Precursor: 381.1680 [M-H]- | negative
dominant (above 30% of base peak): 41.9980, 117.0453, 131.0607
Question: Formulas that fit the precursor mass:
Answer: C19H22N6O3 (-0.2 ppm), C11H23F5N6O3 (+0.3 ppm), C18H30Cl2F2N2 (-0.4 ppm), C27H26S (-0.6 ppm), C16H29ClF2N4S (-4.4 ppm); 41 CHNOPSFCl formulas within 5 ppm
Question: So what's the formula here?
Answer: C19H22N6O3
Question: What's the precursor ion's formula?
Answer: C19H21N6O3-
Question: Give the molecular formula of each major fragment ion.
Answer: 117.0453 C7H5N2-, 41.9980 CNO-
Question: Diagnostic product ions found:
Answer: 41.9980 = cyanate
Question: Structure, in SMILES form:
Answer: Cn1c(N2CCC(NC(=O)Cn3cnc4ccccc43)C2)cc(=O)n(C)c1=O
Question: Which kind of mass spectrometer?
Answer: Orbitrap ID-X
Question: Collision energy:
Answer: NCE 60
